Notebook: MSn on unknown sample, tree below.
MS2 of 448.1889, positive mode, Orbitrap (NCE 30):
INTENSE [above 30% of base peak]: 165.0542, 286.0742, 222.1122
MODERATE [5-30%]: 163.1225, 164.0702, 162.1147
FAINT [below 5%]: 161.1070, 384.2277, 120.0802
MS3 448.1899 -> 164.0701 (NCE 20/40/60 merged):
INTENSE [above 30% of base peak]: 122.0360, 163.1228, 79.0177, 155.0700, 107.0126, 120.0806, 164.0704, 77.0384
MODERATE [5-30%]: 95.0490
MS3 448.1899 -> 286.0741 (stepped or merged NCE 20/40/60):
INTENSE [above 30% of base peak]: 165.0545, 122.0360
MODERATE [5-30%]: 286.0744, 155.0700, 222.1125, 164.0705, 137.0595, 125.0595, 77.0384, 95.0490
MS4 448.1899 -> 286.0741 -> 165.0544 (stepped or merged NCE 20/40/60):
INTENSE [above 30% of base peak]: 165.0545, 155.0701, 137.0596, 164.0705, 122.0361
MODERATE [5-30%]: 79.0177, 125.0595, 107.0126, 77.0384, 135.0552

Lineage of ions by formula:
C22H30N3O5S+ -(C13H20N2O3S)-> C9H10NO2+
C22H30N3O5S+ -(C10H14N2)-> C12H16NO5S+ -(C3H7NO2S)-> C9H9O3+
{"adduct": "[M+H]+", "formula": "C22H29N3O5S", "smiles": "COc1cc(OC)cc(C(=O)NCCCS(=O)(=O)N2CCN(c3ccccc3)CC2)c1"}
